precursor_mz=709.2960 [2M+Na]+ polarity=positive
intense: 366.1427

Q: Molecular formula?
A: C18H21N3O4
Q: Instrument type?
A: Bruker timsTOF Pro 2
Q: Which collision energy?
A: 20 eV
Q: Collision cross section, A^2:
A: 249.5
